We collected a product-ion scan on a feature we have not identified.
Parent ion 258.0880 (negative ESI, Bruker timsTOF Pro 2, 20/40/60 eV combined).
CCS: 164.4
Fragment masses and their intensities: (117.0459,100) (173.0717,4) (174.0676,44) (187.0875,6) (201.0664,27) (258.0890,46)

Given [M-H]-, one obtains M = 258.0880 + 1.0073 = 259.0953 Da.
At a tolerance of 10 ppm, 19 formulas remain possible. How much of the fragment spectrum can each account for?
C13H13N3O3 -1.6 ppm, 100%
C7H14N7O2P +2.4 ppm, 100%
C6H19ClN5O2P -4.7 ppm, 100%
C9H9N9O +8.8 ppm, 96%
Result: C13H13N3O3 (-1.6 ppm, RDBE 9). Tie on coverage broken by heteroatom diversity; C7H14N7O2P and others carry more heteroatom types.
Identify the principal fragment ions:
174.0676 C9H8N3O-, loss of C4H4O2
117.0459 C7H5N2-, loss of C6H7NO3
Fragment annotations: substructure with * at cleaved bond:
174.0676 *Nc1cccc(-c2nnc(C)o2)c1
Note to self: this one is Cc1nnc(-c2cccc(NC(=O)C3(O)CC3)c2)o1, C13H13N3O3.
